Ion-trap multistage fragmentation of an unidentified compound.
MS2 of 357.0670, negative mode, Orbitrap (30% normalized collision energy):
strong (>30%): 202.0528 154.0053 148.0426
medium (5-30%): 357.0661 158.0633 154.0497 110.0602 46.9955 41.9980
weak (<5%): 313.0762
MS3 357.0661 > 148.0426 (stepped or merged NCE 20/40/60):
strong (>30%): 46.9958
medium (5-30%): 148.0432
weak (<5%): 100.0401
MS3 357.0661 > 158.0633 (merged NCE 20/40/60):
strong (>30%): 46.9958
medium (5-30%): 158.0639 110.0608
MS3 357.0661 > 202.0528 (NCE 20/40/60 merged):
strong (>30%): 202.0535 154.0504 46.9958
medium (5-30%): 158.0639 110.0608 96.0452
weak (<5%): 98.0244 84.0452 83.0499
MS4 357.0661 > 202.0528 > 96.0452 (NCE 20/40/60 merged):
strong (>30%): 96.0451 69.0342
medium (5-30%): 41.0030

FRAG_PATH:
C15H18ClN2O4S- -(C10H8ClNO2)-> C5H10NO2S-
C15H18ClN2O4S- -(C8H6ClNO3)-> C7H12NOS-
C15H18ClN2O4S- -(C7H6ClNO)-> C8H12NO3S- -(C3H6O2S)-> C5H6NO-
Question: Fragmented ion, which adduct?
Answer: [M-H]-
Question: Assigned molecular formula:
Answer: C15H19ClN2O4S
Question: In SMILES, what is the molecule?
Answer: O=C(O)C(CCSC)NC(=O)CCNC(=O)c1ccc(Cl)cc1
